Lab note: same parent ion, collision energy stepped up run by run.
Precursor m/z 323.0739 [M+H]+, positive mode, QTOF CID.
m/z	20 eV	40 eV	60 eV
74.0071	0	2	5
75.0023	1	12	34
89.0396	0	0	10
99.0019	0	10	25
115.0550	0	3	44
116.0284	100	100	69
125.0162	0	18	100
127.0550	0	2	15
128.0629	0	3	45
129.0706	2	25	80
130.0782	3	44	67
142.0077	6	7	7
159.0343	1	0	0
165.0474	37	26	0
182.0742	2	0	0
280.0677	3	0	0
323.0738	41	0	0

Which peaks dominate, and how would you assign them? 130.0782 C10H10+; 129.0706 C10H9+; 128.0629 C10H8+; 127.0550 C10H7+; 116.0284 C3H6N3S+; 115.0550 C9H7+; 99.0019 C3H3N2S+
Chemical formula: C14H15ClN4OS
Structure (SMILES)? Cc1nnc(NC(=O)NC(c2ccc(Cl)cc2)C2CC2)s1
Identify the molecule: 1-[(4-chlorophenyl)(cyclopropyl)methyl]-3-(5-methyl-1,3,4-thiadiazol-2-yl)urea
